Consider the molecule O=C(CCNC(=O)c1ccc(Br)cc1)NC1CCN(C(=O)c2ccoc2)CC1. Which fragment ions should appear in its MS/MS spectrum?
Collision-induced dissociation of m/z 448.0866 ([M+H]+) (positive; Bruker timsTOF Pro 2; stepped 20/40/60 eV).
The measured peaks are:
LARGE [above 30% of base peak]: [95.0133 [C5H3O2+] 178.0869 [C10H12NO2+] 182.9445 [C7H4BrO+] 195.1132 [C10H15N2O2+] 448.0870 [C20H23BrN3O4+]]
MEDIUM [5-30%]: [84.0812 [C5H10N+] 154.9498 [C6H4Br+] 211.9703 [C8H7BrNO+] 249.1243 [C13H17N2O3+] 253.9807 [C10H9BrNO2+]]
SMALL [below 5%]: [124.0396 [C6H6NO2+] 199.9711 [C7H7BrNO+]]
